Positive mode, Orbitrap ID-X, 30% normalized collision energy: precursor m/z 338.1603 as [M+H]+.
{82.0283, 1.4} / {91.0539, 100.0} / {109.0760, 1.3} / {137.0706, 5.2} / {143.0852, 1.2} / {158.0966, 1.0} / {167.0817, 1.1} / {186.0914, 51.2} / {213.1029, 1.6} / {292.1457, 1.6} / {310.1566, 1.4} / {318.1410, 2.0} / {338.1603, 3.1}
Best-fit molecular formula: C18H19N5O2
Calculated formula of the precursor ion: C18H20N5O2+
Assigned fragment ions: 186.0914 C12H12NO+, 91.0539 C7H7+
Do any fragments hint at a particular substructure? 91.0539 = benzyl/tropylium
Give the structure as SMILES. Cc1cn2nncc2c(=O)n1CC1CC(=O)N(Cc2ccccc2)C1
